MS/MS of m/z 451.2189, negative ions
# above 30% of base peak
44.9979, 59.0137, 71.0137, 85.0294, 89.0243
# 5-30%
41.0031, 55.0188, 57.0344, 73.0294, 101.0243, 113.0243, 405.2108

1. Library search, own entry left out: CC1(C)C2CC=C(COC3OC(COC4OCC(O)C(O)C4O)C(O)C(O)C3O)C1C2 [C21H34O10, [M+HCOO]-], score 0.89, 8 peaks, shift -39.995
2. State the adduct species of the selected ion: [M+HCOO]-
3. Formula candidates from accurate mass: C14H31N8O4P (+0.3 ppm), C19H34O9 (+1.0 ppm), C15H34Cl2F2N6 (+4.2 ppm); 38 CHNOPSFCl formulas within 5 ppm
4. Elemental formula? C19H34O9
5. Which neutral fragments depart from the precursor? CH2O2 (formic acid from the adduct) to 405.2108
6. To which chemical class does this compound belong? Lipids and lipid-like molecules > Prenol lipids > Terpene glycosides
7. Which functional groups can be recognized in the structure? alcohol, glycoside
8. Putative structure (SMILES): O(C1OC(CO)C(O)C(O)C1O)C1C(O)CC(C)(C)C(O)(C=CC(C)O)C1C
9. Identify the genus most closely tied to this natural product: Annona
10. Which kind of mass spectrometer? Orbitrap ID-X, MSn scans merged into one pseudo-MS2
11. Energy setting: stepped or merged NCE 20/30/40/60
